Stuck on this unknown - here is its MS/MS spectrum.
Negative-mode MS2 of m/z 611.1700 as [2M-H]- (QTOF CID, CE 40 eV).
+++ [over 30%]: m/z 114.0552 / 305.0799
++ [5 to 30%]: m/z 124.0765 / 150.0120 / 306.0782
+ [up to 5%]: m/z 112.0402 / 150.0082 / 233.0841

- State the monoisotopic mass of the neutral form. 306.0884
- Any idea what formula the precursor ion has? C28H29Cl2N8O4-
- Proposed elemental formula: C14H15ClN4O2
- Structural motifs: carboxylic acid, tertiary amine, benzene ring, pyrrolidine, aryl chloride
- Candidate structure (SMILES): O=C(O)C1CCCN1Cc1cn(-c2ccc(Cl)cc2)nn1
